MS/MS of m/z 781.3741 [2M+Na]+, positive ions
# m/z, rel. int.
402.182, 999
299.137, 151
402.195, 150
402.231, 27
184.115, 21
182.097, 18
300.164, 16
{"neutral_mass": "379.1930", "formula": "C19H29N3O3S", "precursor_ion": "C38H58N6NaO6S2+", "fragments": "402.182 C19H29N3NaO3S+; 299.137 C15H20N2NaO3+", "smiles": "O=C(NCC1(N2CCSCC2)CCCC1)c1coc(C2CCOCC2)n1", "name": "2-(oxan-4-yl)-N-{[1-(thiomorpholin-4-yl)cyclopentyl]methyl}-1,3-oxazole-4-carboxamide", "instrument": "Bruker timsTOF Pro 2", "collision_energy": "60 eV", "ccs": "289.1"}
